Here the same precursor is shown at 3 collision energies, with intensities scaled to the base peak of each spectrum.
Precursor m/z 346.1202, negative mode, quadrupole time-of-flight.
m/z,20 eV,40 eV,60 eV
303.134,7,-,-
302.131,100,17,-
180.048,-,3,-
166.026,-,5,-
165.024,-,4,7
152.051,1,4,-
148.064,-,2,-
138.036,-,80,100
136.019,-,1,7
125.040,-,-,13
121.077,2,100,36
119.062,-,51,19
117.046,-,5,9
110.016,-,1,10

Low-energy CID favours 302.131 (C16H17FN3O2-), whereas high-energy CID favours 138.036 (C7H5FNO-).
Question: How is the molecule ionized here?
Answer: [M-H]-
Question: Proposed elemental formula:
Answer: C17H18FN3O4
Question: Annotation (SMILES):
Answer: COc1ccc(C(NC(=O)c2n[nH]c3c2CCCC3)C(=O)O)cc1F
